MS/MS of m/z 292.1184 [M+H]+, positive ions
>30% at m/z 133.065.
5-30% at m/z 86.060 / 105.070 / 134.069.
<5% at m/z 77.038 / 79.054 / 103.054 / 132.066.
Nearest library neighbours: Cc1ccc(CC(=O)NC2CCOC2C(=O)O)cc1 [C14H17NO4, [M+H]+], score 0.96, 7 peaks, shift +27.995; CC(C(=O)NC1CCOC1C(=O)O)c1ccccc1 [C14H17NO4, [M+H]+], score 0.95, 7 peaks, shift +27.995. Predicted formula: C15H17NO5. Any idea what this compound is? 4-[2-(2,3-dihydro-1-benzofuran-5-yl)acetyl]morpholine-2-carboxylic acid. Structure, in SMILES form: O=C(O)C1CN(C(=O)Cc2ccc3c(c2)CCO3)CCO1. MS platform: Bruker timsTOF Pro 2. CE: 40 eV. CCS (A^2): 165.3.
